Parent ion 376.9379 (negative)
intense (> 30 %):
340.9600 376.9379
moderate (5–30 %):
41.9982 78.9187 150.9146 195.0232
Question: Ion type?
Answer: [M+Cl]-
Question: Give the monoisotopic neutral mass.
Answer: 341.9674
Question: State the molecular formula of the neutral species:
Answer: C12H11BrN2O3S
Question: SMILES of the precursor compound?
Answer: O=C(NCCNC(=O)c1cccs1)c1ccc(Br)o1
Question: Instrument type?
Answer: Orbitrap ID-X, MSn scans merged into one pseudo-MS2
Question: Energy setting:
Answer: stepped or merged NCE 15/20/40/60
